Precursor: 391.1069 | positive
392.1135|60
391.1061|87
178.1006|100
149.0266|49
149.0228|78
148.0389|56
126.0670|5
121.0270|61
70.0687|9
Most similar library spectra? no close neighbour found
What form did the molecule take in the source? [M+H]+
Candidate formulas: C9H19F5N4O5S (0.0 ppm), C17H18N4O5S (-0.4 ppm), C25H14N2O3 (-2.1 ppm), C19H19ClN2O5 (+3.5 ppm), C15H12F6N6 (-8.0 ppm); 176 CHNOPSFCl formulas within 10 ppm
Which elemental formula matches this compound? C17H18N4O5S
What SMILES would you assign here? S(=O)(=O)(c1ccc2c(c1)NC(=O)CO2)N1CCc2c(ncn(CC)c2=O)C1
Instrument: Bruker timsTOF Pro 2
Energy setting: 20/40/60 eV combined
CCS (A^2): 211.6
